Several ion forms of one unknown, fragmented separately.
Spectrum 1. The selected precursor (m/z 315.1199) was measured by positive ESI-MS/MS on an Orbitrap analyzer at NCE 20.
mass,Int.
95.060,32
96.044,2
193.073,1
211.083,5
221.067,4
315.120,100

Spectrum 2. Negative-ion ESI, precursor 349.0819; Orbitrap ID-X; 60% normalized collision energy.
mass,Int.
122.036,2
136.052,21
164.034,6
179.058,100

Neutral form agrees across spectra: 314.1126 from 315.1199 as [M+H]+, 314.1125 from 349.0819 as [M+Cl]-.
Assigned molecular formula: C14H14N6O3. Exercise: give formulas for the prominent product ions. from the [M+Cl]- precursor, 179.058 C7H7N4O2-. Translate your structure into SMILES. Cn1c(=O)c2c(ncn2CC(=O)Nc2ccncc2)n(C)c1=O.
